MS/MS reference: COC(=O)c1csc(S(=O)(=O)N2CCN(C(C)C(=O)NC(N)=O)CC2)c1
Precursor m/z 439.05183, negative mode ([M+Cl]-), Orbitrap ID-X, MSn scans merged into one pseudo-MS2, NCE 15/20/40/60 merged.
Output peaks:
strong (>30%): 403.07733 141.00096 360.06995 [C13H18N3O5S2-]
medium (5-30%): 219.97334 64.96967 [HO2S-] 77.96497 [NO2S-] 41.99842 [CNO-]
